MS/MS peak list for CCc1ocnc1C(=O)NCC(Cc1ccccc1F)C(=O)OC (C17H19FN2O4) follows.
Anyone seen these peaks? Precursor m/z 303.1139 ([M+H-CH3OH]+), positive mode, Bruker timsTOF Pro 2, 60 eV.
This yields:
strong (>30%): 115.055 [C9H7+] 124.040 [C6H6NO2+]
medium (5-30%): 109.043 [C7H6F+] 134.051 [C9H7F+] 135.060 [C9H8F+]
weak (<5%): 145.124 195.106 [C11H14FNO+]
